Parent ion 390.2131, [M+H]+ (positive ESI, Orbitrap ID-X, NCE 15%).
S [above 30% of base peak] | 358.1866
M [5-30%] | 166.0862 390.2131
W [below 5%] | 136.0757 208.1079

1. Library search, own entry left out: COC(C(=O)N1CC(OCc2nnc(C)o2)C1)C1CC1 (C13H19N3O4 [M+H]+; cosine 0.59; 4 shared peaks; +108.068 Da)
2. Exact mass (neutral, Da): 389.2063
3. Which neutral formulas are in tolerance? C16H31ClF3N3O2 (+0.3 ppm), C17H29F2N5OS (-0.7 ppm), C19H27N5O4 (-1.2 ppm), C13H33Cl2N7O2 (-3.7 ppm), C12H32N5O7P (+4.9 ppm); 31 CHNOPSFCl formulas within 5 ppm
4. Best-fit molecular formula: C19H27N5O4
5. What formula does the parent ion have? C19H28N5O4+
6. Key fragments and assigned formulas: 358.1866 C18H24N5O3+, 166.0862 C9H12NO2+, 136.0757 C8H10NO+
7. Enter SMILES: COCc1cnc(OC)c(CNC2CCN(c3cc(=O)n(C)c(=O)n3C)C2)c1
